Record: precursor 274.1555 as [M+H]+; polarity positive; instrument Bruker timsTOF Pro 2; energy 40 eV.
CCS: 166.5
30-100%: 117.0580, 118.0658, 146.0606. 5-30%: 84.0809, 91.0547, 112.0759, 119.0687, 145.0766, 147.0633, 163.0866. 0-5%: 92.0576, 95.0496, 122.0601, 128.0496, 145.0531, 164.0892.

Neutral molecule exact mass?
273.1477
Parent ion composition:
C15H20N3O2+
Label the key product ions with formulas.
163.0866 C9H11N2O+; 146.0606 C9H8NO+; 145.0766 C9H9N2+; 118.0658 C8H8N+; 117.0580 C8H7N+
m/z 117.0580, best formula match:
C8H7N+
Give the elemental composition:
C15H19N3O2
Which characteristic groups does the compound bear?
amide, lactam, pyridine
Proposed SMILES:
C1CC1c1ncccc1C(=O)NC1CCC(=O)NC1C
Which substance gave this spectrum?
2-cyclopropyl-N-(2-methyl-6-oxopiperidin-3-yl)pyridine-3-carboxamide
